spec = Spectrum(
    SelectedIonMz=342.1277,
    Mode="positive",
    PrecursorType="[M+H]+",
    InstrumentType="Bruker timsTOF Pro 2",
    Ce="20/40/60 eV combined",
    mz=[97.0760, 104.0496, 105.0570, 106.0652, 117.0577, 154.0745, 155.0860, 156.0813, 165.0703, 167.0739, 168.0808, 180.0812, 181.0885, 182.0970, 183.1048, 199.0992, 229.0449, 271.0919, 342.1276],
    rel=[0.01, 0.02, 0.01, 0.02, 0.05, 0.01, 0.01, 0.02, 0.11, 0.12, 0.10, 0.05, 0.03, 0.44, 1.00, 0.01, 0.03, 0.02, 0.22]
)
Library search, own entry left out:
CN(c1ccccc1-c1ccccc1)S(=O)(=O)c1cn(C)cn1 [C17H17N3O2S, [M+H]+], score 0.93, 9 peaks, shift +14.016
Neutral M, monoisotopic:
341.1198
Formula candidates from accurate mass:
C18H19N3O2S (+1.8 ppm), C10H23N5O4S2 (+3.7 ppm), C13H20ClN7S (+4.3 ppm); 64 CHNOPSFCl formulas within 10 ppm
Best-fit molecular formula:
C18H19N3O2S
SMILES:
n1c(S(=O)(=O)N(C)c2ccccc2-c2ccccc2)cn(C)c1C
Proper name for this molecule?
N-{[1,1'-biphenyl]-2-yl}-N,1,2-trimethyl-1H-imidazole-4-sulfonamide
